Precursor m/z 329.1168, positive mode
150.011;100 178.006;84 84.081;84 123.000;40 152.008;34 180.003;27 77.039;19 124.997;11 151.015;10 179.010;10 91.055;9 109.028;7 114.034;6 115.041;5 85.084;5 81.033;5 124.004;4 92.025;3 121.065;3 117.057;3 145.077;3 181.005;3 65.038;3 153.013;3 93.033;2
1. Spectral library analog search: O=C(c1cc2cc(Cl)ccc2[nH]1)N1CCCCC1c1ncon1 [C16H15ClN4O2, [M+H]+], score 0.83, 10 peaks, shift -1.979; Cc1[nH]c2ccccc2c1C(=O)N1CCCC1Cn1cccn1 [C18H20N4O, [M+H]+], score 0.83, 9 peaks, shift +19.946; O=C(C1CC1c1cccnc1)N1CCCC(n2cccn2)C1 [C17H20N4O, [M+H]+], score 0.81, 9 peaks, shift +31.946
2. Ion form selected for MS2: [M+H]+
3. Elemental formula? C17H17ClN4O
4. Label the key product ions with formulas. 178.006 C9H5ClNO+, 150.011 C8H5ClN+, 115.041 C8H5N+, 114.034 C8H4N+, 84.081 C5H10N+, 81.033 C5H5O+, 77.039 C6H5+
5. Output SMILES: O=C(c1c[nH]c2cc(Cl)ccc12)N1CCCC(n2cccn2)C1
6. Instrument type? Bruker timsTOF Pro 2
7. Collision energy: 60 eV
8. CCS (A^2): 175.2
